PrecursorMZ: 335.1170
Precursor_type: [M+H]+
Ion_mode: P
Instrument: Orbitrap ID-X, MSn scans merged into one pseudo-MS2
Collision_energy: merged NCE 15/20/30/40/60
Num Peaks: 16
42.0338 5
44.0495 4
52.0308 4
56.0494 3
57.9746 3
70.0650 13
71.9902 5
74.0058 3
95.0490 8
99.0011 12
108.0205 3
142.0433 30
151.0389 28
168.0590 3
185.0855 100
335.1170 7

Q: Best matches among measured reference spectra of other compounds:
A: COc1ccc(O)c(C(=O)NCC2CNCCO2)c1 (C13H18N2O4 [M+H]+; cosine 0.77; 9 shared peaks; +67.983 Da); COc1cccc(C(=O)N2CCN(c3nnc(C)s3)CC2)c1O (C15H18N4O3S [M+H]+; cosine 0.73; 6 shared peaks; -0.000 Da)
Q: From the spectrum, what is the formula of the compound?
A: C15H18N4O3S
Q: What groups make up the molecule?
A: amide, phenol, methoxy, benzene ring, piperazine
Q: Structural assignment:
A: COc1ccc(C(=O)N2CCN(c3nnc(C)s3)CC2)c(O)c1
